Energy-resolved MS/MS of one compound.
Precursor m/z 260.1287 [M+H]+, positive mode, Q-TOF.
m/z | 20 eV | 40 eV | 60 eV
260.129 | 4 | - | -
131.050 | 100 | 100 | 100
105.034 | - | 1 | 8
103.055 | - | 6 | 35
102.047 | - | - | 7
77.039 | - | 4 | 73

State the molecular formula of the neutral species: C15H17NO3
Best-matching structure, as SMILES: O=C(O)C1CCCN(Cc2cc3ccccc3o2)C1
Can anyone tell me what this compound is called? (3S)-1-[(1-benzofuran-2-yl)methyl]piperidine-3-carboxylic acid
